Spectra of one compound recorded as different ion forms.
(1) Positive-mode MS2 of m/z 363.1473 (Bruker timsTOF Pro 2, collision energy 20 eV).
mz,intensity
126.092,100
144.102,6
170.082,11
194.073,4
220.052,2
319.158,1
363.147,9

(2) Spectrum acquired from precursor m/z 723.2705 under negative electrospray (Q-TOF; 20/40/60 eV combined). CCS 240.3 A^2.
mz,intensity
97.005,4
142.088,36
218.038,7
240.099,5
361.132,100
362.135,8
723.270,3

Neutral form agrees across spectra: 362.1400 from 363.1473 as [M+H]+, 362.1389 from 723.2705 as [2M-H]-.
Top-ranked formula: C17H19FN4O4. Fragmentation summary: from the [M+H]+ precursor, 194.073 C9H9FN3O+, 144.102 C7H14NO2+, 126.092 C7H12NO+. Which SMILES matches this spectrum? O=C(O)CC1CCCN(C(=O)NCc2nc(-c3cccc(F)c3)no2)C1.
